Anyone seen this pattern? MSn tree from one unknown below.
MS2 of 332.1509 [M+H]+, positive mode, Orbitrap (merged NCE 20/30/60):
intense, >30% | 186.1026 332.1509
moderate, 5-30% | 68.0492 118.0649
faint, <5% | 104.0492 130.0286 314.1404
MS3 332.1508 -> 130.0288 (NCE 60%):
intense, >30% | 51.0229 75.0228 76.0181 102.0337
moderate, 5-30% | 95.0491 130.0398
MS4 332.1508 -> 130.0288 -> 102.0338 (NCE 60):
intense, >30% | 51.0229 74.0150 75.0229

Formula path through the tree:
C19H18N5O+ -(C11H14N4)-> C8H4NO+ -(CO)-> C7H4N+
- Provide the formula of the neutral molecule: C19H17N5O
- Proposed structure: c1c(C#N)cccc1C(=O)NCCc1nnc(-c2ccccc2)n1C
